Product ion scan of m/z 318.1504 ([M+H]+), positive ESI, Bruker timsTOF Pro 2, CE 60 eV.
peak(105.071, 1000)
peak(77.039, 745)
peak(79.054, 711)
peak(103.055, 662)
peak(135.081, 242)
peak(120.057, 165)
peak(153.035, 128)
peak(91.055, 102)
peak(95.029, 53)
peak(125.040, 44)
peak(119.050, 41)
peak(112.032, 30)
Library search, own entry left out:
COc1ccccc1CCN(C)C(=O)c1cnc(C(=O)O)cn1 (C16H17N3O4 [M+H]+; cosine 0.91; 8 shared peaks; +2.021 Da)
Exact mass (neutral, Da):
317.1427
What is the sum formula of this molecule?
C18H20FNO3
Motif-indicating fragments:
77.039 = phenyl
Anyone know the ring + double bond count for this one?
9
Can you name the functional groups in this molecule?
amide, methoxy, benzene ring, aryl fluoride
Structure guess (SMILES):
COc1ccc(C(=O)N(C)C(C)c2ccccc2OC)cc1F
